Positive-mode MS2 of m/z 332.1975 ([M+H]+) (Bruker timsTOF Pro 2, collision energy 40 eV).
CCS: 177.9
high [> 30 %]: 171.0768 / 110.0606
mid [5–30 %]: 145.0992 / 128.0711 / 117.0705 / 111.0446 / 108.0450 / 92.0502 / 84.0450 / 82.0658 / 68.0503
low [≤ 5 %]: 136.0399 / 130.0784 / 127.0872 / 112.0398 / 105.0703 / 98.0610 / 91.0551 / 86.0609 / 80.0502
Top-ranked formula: C18H25N3O3
Putative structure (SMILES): NC(=O)CC1CN(C(=O)NCCC2(c3ccccc3)CC2)CC1O
